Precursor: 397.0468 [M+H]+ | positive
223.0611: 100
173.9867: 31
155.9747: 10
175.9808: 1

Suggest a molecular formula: C17H11F3N2O4S
If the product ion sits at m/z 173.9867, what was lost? C12H8F3N
Proposed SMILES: O=C(O)c1cc(S(=O)(=O)Nc2ccccc2-c2cc(F)c(F)c(F)c2)c[nH]1
MS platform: Bruker timsTOF Pro 2
Which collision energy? 20 eV
CCS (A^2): 178.0
